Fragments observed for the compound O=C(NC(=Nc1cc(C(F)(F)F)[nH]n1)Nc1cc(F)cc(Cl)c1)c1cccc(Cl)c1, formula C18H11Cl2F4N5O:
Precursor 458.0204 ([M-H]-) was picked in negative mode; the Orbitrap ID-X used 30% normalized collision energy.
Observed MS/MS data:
168.997 3% C7H3ClFN2-
175.023 5% C5H2F3N4-
277.033 6%
288.015 5%
303.005 100% C11H4ClF4N4-
313.010 25%
458.019 2% C18H10Cl2F4N5O-
